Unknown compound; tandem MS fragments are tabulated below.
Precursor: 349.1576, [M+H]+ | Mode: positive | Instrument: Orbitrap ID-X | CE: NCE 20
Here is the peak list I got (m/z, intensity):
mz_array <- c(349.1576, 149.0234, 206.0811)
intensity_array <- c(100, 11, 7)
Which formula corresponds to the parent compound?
C18H24N2O3S
Resolved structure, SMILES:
O=C(c1ccc2c(c1)OCO2)N1CCCN(C2CCSCC2)CC1
